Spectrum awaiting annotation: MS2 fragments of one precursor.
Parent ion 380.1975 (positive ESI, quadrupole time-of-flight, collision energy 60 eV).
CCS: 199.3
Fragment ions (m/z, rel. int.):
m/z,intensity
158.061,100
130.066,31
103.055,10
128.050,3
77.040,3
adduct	[M+H]+
formula	C22H25N3O3
smiles	Cc1cc(C(=O)NC2CCN(C(=O)c3cn(C)c4ccccc34)CC2)c(C)o1
